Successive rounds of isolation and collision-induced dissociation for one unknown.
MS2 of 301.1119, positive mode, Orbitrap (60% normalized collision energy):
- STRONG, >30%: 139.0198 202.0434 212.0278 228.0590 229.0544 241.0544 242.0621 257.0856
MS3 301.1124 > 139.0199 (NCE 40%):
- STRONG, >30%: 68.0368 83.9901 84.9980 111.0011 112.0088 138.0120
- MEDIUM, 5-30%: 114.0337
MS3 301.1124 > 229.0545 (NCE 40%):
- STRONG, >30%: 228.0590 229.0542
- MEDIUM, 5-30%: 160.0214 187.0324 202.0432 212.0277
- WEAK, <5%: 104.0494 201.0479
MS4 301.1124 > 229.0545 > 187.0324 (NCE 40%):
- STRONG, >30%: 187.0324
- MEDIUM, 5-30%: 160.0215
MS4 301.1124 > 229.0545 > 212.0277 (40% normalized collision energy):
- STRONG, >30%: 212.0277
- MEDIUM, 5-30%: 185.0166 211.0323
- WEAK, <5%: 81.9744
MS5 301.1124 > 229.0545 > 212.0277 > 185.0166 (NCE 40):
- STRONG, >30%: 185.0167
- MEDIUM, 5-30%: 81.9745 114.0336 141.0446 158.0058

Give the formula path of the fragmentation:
C15H17N4OS+ -(C4H8O)-> C11H9N4S+ -(CH2N2)-> C10H7N2S+
C15H17N4OS+ -(C4H8O)-> C11H9N4S+ -(H3N)-> C11H6N3S+ -(CHN)-> C10H5N2S+
Question: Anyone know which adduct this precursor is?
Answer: [M+H]+
Question: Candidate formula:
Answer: C15H16N4OS
Question: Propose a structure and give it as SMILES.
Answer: CCN(CCO)c1ncnc2c(-c3ccccc3)nsc12
